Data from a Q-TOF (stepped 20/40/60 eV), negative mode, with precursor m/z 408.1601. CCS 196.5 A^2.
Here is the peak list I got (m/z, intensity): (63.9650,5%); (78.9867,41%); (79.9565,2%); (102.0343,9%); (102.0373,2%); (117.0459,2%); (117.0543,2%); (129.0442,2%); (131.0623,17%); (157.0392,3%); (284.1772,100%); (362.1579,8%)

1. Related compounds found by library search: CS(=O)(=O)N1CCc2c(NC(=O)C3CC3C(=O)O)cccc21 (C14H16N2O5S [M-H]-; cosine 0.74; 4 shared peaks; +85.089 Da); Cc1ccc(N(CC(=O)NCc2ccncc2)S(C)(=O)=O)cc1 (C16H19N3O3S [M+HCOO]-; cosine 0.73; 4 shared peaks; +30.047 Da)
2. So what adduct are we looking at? [M+HCOO]-
3. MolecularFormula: C18H25N3O3S
4. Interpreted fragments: 362.1579 C18H24N3O3S-; 284.1772 C17H22N3O-; 131.0623 C8H7N2-; 102.0343 C7H4N-; 78.9867 CH3O2S-
5. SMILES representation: CS(=O)(=O)N(CC(=O)NC1CCCCCCC1)c1cccc(C#N)c1
